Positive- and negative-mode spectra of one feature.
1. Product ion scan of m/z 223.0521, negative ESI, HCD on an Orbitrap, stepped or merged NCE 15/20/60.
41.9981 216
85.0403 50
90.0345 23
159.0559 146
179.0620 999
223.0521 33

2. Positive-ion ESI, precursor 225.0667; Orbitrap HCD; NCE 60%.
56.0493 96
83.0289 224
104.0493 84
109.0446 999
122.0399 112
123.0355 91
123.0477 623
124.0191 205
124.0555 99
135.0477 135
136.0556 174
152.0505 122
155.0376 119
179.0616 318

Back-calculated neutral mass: 224.0594 from 223.0521 as [M-H]-; 224.0594 from 225.0667 as [M+H]+.
{"formula": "C10H9FN2O3", "fragments": "from the [M+H]+ precursor, 179.0616 C9H8FN2O+, 136.0556 C8H7FN+, 124.0191 C6H3FNO+, 123.0477 C7H6FN+, 109.0446 C7H6F+", "smiles": "O=C(O)c1cc(N2CCNC2=O)ccc1F"}
